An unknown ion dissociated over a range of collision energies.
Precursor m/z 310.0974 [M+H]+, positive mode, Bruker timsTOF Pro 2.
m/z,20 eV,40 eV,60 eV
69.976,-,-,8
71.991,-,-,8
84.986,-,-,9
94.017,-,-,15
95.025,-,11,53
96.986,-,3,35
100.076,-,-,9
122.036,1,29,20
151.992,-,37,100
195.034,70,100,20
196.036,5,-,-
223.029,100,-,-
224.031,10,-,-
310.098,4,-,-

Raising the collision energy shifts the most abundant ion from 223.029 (C8H7N4O2S+) to 151.992 (C5H2N3OS+).
FRAGMENTS: 223.029 C8H7N4O2S+; 195.034 C7H7N4OS+; 151.992 C5H2N3OS+; 96.986 C3HN2S+
FORMULA: C12H15N5O3S
NAME: 2-{methyl[5-(1,2-oxazol-3-yl)-1,3,4-thiadiazol-2-yl]amino}-1-(morpholin-4-yl)ethan-1-one
SMILES: CN(CC(=O)N1CCOCC1)c1nnc(-c2ccon2)s1
